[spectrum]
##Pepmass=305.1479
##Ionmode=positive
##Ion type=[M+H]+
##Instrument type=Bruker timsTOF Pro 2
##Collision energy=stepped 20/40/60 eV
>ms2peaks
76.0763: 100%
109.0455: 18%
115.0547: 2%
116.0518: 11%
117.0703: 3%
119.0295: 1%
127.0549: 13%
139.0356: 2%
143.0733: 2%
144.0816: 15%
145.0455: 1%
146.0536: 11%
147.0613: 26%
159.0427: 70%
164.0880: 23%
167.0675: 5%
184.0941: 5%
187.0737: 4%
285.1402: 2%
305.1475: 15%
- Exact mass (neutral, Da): 304.1399
- What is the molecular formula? C14H19F3N2O2
- RDBE: 5
- Structural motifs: alcohol; urea; benzene ring; trifluoromethyl
- What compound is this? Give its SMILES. C(F)(F)(F)c1ccccc1CC(C)NC(=O)NC(C)CO
- Compound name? 3-(1-hydroxypropan-2-yl)-1-{1-[2-(trifluoromethyl)phenyl]propan-2-yl}urea
